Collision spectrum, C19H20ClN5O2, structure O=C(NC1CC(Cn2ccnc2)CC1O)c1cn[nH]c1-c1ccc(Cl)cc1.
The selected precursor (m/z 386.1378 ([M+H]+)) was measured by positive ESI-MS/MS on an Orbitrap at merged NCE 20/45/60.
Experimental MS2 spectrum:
# tall, >30%
205.016 [C10H6ClN2O+]; 96.080 [C6H10N+]; 386.137 [C19H21ClN5O2+]
# medium, 5-30%
69.044 [C3H5N2+]; 318.100 [C16H17ClN3O2+]; 222.043 [C10H9ClN3O+]; 178.005; 79.054 [C6H7+]; 97.064 [C6H9O+]; 114.091 [C6H12NO+]
# short, <5%
179.037 [C9H8ClN2+]; 150.010; 81.057 [C5H7N+]
